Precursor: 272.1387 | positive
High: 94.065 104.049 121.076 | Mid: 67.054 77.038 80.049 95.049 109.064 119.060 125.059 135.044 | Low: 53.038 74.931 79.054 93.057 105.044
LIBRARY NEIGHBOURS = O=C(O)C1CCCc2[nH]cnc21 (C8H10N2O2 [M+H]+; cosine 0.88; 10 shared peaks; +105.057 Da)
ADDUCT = [M+H]+
FORMULA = C15H17N3O2
FRAGMENTS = 135.044 C8H7O2+, 121.076 C7H9N2+, 109.064 C7H9O+, 104.049 C7H6N+, 95.049 C6H7O+, 94.065 C6H8N+, 77.038 C6H5+, 67.054 C5H7+
GROUPS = amide, methoxy, benzene ring, imidazole
SMILES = COc1cccc(C(=O)NC2CCc3nc[nH]c3C2)c1
INSTRUMENT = Orbitrap ID-X
COLLISION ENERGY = NCE 60%
